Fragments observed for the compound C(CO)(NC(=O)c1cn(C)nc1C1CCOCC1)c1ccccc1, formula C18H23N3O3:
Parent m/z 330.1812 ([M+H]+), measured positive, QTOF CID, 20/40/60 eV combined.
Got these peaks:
big peaks (above 30% of base peak): [147.092 [C9H11N2+] 193.098 [C10H13N2O2+]]
mid-size peaks (5-30%): [77.039 [C6H5+] 95.061 [C5H7N2+] 103.055 [C8H7+] 106.065 [C7H8N+] 121.075 [C7H9N2+] 123.056 [C6H7N2O+] 132.069 [C8H8N2+] 137.108 [C8H13N2+] 149.072 [C8H9N2O+] 165.103 [C9H13N2O+] 175.087 [C10H11N2O+] 313.156 [C18H21N2O3+] 330.182 [C18H24N3O3+]]
small peaks (below 5%): [79.055 [C6H7+] 94.065 120.081 [C8H10N+] 151.087 [C8H11N2O+] 163.087 [C9H11N2O+]]
Ion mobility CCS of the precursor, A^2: 178.0
